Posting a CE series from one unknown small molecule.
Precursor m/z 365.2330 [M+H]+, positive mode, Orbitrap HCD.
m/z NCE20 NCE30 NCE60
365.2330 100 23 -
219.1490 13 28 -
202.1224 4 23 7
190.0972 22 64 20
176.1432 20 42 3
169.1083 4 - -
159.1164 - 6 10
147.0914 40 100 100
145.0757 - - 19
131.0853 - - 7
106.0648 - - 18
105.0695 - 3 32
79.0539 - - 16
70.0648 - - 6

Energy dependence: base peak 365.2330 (C22H29N4O+) at low CE -> 147.0914 (C9H11N2+) at high CE.
fragments: 219.1490 C13H19N2O+, 202.1224 C13H16NO+, 190.0972 C10H12N3O+, 176.1432 C12H18N+, 147.0914 C9H11N2+, 145.0757 C9H9N2+, 106.0648 C7H8N+, 105.0695 C8H9+
formula: C22H28N4O
smiles: Cc1ccc(CC2CCCN2C(=O)NC2CCCc3nc(C)ncc32)cc1
